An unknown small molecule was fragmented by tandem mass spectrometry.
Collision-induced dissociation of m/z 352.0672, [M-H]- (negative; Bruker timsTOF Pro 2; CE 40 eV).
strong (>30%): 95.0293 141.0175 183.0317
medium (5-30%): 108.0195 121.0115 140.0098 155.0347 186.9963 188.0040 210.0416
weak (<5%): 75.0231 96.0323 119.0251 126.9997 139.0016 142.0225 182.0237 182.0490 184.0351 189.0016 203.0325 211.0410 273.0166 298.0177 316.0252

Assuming [M-H]-, what neutral mass results? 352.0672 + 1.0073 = 353.0745 Da.
Of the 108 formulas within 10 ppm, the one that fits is C17H12FN5OS (-0.5 ppm, RDBE 14).
Annotated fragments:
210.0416 C10H4N5O-, loss of C7H7FS
183.0317 C9H3N4O-, loss of C8H8FNS
141.0175 C7H6FS-, loss of C10H5N5O
140.0098 C7H5FS-, loss of C10H6N5O
108.0195 C4H2N3O-, loss of C13H9FN2S
Best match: c1cc(F)c(C(=O)Nc2cnn(-c3ncccc3C#N)c2)c(SC)c1 [C17H12FN5OS]
